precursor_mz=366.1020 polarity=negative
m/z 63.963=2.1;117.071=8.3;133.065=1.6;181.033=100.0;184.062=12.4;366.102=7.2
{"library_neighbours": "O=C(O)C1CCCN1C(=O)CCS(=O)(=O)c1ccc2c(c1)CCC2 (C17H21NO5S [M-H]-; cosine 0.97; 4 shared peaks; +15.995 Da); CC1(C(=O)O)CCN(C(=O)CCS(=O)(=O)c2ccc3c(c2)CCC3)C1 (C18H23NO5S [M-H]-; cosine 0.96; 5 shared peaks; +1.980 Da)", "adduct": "[M-H]-", "formula": "C17H21NO6S", "fragments": "184.062 C8H10NO4-; 181.033 C9H9O2S-; 117.071 C9H9-", "rdbe": "8", "smiles": "C1C(C(=O)O)OCCN1C(=O)CCS(=O)(=O)c1ccc2c(c1)CCC2", "instrument": "Bruker timsTOF Pro 2", "collision_energy": "20/40/60 eV combined", "ccs": "178.7"}
